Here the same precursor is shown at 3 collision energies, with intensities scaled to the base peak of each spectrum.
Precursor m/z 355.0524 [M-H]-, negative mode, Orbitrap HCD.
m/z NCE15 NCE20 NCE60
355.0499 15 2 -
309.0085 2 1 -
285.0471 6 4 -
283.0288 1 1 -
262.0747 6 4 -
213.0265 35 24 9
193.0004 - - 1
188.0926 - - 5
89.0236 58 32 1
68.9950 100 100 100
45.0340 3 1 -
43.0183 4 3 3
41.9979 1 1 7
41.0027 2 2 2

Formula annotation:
C13H10F6N2O3
Putative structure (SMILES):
C1(C(F)(F)F)(C(F)(F)F)Nc2ccccc2C(=O)N1C(=O)OCC
Which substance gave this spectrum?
ethyl 4-oxo-2,2-bis(trifluoromethyl)-1H-quinazoline-3-carboxylate
